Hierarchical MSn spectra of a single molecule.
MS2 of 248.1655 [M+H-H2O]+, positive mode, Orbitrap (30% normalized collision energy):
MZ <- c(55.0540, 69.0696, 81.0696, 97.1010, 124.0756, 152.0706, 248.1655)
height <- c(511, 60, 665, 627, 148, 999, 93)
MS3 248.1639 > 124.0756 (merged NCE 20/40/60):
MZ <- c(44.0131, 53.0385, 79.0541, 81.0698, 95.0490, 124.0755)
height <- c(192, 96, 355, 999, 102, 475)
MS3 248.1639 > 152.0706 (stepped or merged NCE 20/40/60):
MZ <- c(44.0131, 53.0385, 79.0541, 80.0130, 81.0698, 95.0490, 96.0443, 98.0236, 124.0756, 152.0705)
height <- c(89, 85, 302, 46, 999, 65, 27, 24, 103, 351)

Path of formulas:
C15H22NO2+ -(C8H12O)-> C7H10NO+
C15H22NO2+ -(C7H12)-> C8H10NO2+
Molecular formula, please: C15H23NO3. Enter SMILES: CC1CCC(NC(=O)C2CC=CCC2C(=O)O)CC1.
